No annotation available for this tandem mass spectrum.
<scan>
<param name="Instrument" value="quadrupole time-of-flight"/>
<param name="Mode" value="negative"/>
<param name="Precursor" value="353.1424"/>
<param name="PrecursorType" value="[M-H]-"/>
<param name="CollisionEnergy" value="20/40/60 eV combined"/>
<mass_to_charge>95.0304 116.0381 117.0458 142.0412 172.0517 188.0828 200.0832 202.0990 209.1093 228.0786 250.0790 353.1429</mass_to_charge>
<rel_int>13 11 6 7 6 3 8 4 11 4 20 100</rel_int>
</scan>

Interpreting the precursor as [M-H]- gives M = 353.1424 + 1.0073, i.e. 354.1497 Da.
Taking C19H19FN4O2 from the 66 candidates at 10 ppm (+1.3 ppm error, RDBE 12).
Candidate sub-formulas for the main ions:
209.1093 C11H14FN2O-, loss of C8H4N2O
200.0832 C11H10N3O-, loss of C8H8FNO
172.0517 C9H6N3O-, loss of C10H12FNO
142.0412 C8H4N3-, loss of C11H14FNO2
117.0458 C7H5N2-, loss of C12H13FN2O2
116.0381 C7H4N2-, loss of C12H14FN2O2
95.0304 C6H4F-, loss of C13H14N4O2
These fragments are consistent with 2-[1-(1H-1,3-benzodiazol-5-yl)-N-ethylformamido]-N-[(4-fluorophenyl)methyl]acetamide, C19H19FN4O2 (c1(CNC(=O)CN(CC)C(=O)c2ccc3[nH]cnc3c2)ccc(F)cc1).
